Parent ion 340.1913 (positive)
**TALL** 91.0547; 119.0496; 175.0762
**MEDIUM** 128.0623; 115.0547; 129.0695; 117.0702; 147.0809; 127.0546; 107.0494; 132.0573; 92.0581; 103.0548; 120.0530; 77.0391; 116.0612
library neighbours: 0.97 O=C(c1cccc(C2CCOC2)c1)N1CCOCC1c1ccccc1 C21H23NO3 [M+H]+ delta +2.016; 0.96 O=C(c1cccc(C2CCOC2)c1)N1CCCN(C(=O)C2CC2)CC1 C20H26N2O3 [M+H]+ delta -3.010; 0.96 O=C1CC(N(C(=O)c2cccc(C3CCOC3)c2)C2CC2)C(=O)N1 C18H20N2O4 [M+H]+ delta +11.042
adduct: [M+H]+
candidate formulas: C15H31Cl2N3O (-1.2 ppm), C21H25NO3 (+1.7 ppm), C11H26FN7O2S (-3.7 ppm), C17H21N7O (+9.6 ppm); 31 CHNOPSFCl formulas within 10 ppm
formula: C21H25NO3
fragments: 175.0762 C11H11O2+; 147.0809 C10H11O+; 128.0623 C10H8+; 127.0546 C10H7+; 119.0496 C8H7O+; 117.0702 C9H9+; 115.0547 C9H7+; 91.0547 C7H7+
diagnostic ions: 91.0547 = benzyl/tropylium; 77.0391 = phenyl
name: N-(5-tert-butyl-2-hydroxyphenyl)-3-(oxolan-3-yl)benzamide
smiles: CC(C)(C)c1ccc(O)c(NC(=O)c2cccc(C3CCOC3)c2)c1
instrument: Bruker timsTOF Pro 2
collision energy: 60 eV
ccs: 191.8
